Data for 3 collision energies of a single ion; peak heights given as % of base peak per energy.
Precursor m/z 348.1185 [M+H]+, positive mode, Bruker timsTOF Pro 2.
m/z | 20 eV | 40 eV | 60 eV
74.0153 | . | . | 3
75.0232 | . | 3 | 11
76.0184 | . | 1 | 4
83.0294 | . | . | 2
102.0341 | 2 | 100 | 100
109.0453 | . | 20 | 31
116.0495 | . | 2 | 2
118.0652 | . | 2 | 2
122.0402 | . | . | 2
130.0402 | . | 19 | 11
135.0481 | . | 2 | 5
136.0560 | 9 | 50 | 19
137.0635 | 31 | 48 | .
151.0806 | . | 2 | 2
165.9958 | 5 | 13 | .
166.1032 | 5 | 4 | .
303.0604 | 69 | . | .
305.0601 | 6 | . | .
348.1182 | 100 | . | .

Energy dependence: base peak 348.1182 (C17H19FN3O2S+) at low CE -> 102.0341 (C7H4N+) at high CE.
Assign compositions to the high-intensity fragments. 303.0604 C15H12FN2O2S+, 165.9958 C7H4NO2S+, 136.0560 C8H7FN+, 109.0453 C7H6F+, 102.0341 C7H4N+, 75.0232 C6H3+. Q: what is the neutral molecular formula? C17H18FN3O2S. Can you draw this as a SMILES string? c1(C(CNS(=O)(=O)c2cccc(C#N)c2)N(C)C)cccc(F)c1.
